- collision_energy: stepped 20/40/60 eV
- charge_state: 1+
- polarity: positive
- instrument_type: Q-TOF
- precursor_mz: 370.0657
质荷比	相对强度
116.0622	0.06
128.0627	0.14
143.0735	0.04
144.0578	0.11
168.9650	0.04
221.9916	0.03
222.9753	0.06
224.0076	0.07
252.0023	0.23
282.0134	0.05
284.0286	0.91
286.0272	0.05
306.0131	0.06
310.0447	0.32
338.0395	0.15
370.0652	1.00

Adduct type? [M+H]+. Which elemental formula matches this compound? C16H20BrNO4. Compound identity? rac-methyl (3R,4S)-4-(4-bromophenyl)-1-(2-methoxypropanoyl)pyrrolidine-3-carboxylate. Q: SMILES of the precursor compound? COC(=O)C1CN(C(=O)C(C)OC)CC1c1ccc(Br)cc1.
